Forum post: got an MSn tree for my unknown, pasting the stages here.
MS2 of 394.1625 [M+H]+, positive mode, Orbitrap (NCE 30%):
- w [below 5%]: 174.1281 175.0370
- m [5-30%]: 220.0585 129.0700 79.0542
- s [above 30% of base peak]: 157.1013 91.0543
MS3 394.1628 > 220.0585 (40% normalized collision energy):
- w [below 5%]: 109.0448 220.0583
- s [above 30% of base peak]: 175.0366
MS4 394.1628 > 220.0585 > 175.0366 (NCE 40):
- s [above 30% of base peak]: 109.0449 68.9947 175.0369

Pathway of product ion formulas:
C21H23F3NO3+ -(C12H14O)-> C9H9F3NO2+ -(CH3NO)-> C8H6F3O+
{"formula": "C21H22F3NO3", "smiles": "O=C(Cc1ccc(OC(F)(F)F)cc1)NC1CCC(O)(c2ccccc2)CC1"}
